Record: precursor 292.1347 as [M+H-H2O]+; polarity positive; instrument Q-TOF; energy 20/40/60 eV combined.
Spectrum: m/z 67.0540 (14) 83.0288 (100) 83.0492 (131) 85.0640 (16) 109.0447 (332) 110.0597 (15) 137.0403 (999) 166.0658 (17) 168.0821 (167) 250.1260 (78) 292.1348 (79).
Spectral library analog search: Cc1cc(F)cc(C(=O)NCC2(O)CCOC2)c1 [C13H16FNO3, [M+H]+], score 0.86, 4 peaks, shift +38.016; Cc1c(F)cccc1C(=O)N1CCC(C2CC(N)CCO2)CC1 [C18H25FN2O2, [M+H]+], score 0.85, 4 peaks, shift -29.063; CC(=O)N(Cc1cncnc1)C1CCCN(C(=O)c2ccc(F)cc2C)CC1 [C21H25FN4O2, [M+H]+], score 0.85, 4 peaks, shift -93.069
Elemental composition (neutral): C16H20FNO4
What's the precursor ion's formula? C16H19FNO3+
Annotate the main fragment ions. 250.1260 C14H17FNO2+, 168.0821 C9H11FNO+, 137.0403 C8H6FO+, 109.0447 C7H6F+, 83.0492 C5H7O+
Structure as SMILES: Cc1ccc(F)c(C(=O)N(CCC(=O)O)C2CCOCC2)c1
